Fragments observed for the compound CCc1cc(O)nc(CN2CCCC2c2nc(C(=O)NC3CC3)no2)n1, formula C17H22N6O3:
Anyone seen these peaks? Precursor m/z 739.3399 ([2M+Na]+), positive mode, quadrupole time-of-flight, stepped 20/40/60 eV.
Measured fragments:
{176.0434, 0.09} C6H7N3NaO2+ / {206.1292, 0.04} C11H16N3O+ / {228.1110, 0.23} C11H15N3NaO+ / {381.1649, 1.00} C17H22N6NaO3+
